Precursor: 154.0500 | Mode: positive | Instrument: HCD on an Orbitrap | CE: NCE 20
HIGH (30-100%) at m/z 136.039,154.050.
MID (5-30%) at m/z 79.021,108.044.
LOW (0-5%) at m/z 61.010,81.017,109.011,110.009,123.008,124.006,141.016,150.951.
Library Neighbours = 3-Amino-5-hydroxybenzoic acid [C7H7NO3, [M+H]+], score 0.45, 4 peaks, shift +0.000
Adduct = [M+H]+
Formula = C7H7NO3
Precursor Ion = C7H8NO3+
Rdbe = 5
